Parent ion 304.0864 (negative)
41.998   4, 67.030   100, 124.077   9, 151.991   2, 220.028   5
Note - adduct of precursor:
[M-H]-
Give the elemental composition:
C15H16ClN3O2
Please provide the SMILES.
O=C(Nc1cccc(Cl)c1)c1ccnn1C1CCOCC1
Instrument:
Orbitrap ID-X
Collision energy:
45% (normalized)
